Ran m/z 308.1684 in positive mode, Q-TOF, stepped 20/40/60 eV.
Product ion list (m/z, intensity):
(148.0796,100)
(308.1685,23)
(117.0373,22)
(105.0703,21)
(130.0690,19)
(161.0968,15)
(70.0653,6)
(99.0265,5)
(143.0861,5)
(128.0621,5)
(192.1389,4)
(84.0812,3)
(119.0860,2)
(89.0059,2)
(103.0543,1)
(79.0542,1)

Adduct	[M+H]+
Neutral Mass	307.1606
Precursor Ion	C17H26NO2S+
Fragments	148.0796 C6H14NOS+, 117.0373 C5H9OS+, 105.0703 C8H9+
Formula	C17H25NO2S
Rdbe	6
Groups	amide; benzene ring
Smiles	Cc1ccc(CCCC(=O)N(C)C2CCS(=O)CC2)cc1
Name	N-methyl-4-(4-methylphenyl)-N-(1-oxo-1lambda4-thian-4-yl)butanamide
